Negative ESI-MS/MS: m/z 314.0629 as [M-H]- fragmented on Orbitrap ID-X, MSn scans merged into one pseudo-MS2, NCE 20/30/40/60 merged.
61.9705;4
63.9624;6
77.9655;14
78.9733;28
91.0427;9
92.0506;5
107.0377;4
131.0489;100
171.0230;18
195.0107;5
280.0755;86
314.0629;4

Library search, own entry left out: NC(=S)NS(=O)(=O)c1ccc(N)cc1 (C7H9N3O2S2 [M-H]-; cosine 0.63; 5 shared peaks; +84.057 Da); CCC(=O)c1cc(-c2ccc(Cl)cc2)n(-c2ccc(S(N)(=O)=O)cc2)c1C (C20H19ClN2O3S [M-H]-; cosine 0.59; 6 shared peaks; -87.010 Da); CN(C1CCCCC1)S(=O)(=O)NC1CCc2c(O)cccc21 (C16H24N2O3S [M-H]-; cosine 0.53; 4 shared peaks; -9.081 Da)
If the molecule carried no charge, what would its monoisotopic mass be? 315.0711
Candidate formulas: C15H13F4NS (-1.0 ppm), C12H11F6NO2 (+2.5 ppm), C12H17N3O3S2 (-3.0 ppm); 30 CHNOPSFCl formulas within 5 ppm
Which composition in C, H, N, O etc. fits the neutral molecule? C12H17N3O3S2
Precursor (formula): C12H16N3O3S2-
Any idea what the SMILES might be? NS(=O)(=O)c1ccc(NC(=S)NCC2CCCO2)cc1
What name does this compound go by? 4-({[(tetrahydro-2-furanylmethyl)amino]carbothioyl}amino)benzenesulfonamide
